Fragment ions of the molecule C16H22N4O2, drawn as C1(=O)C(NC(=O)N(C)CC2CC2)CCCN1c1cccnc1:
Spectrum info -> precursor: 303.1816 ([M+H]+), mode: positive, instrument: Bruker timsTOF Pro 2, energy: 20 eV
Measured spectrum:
strong (>30%): 218.0931 [C11H12N3O2+] 303.1820 [C16H23N4O2+]
medium (5-30%): 192.1144 [C10H14N3O+] 86.0971 [C5H12N+] 246.1611 [C14H20N3O+]
weak (<5%): 112.0764 [C6H10NO+] 147.0932 [C9H11N2+]
CCS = 175.2
